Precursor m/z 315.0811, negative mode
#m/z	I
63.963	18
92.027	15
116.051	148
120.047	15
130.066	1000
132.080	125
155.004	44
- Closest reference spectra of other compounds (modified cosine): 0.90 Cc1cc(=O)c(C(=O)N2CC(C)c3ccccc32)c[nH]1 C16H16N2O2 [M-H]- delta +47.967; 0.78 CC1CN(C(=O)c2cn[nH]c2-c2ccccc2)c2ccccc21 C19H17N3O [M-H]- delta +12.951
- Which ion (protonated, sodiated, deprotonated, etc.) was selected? [M-H]-
- Theoretical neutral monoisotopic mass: 316.0882
- Which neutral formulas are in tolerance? C16H16N2O3S (+0.7 ppm), C13H14F6O2 (-4.5 ppm), C13H17ClF4O2 (+9.7 ppm); 66 CHNOPSFCl formulas within 10 ppm
- From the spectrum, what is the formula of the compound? C16H16N2O3S
- Which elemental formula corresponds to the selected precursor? C16H15N2O3S-
- Structure, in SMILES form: CC1CN(C(=O)c2ccc(S(N)(=O)=O)cc2)c2ccccc21
- Which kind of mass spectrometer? Bruker timsTOF Pro 2
- Energy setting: 60 eV
- Collision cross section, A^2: 181.6
